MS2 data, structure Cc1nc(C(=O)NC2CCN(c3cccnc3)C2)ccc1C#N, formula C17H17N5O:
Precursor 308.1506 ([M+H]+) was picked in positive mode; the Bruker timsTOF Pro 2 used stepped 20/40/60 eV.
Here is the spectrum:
78.034 12, 105.045 9, 107.060 10, 117.045 10, 119.061 7, 130.065 9, 131.063 7, 132.068 11, 145.076 5, 147.092 33, 190.098 31, 308.151 100
Collision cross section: 182.9
